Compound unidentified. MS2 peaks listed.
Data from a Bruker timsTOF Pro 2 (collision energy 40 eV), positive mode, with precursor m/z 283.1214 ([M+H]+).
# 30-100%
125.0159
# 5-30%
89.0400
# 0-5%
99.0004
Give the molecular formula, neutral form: C14H19ClN2O2
Which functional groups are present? amide, secondary amine, benzene ring, piperazine, aryl chloride
Propose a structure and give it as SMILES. CC1CNCCN1C(=O)COCc1ccccc1Cl
Which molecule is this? 2-[(2-chlorophenyl)methoxy]-1-(2-methylpiperazin-1-yl)ethan-1-one
